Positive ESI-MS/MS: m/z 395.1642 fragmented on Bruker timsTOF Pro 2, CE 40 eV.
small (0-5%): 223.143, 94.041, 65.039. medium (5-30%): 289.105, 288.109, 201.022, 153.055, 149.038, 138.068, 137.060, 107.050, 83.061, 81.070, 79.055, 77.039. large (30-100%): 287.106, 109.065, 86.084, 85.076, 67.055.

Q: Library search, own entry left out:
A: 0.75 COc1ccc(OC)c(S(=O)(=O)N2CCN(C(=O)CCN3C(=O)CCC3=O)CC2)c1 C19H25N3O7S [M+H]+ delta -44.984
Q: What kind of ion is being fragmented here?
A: [M+H]+
Q: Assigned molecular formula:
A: C19H26N2O5S
Q: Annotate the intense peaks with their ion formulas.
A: 287.106 C12H19N2O4S+, 109.065 C7H9O+, 86.084 C4H10N2+, 85.076 C4H9N2+, 67.055 C5H7+
Q: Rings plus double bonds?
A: 8
Q: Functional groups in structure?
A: amide, methoxy, sulfonamide, benzene ring, piperazine
Q: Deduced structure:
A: COc1ccc(OC)c(S(=O)(=O)N2CCN(C(=O)CC3C=CCC3)CC2)c1
Q: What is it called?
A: 2-(cyclopent-2-en-1-yl)-1-[4-(2,5-dimethoxybenzenesulfonyl)piperazin-1-yl]ethan-1-one
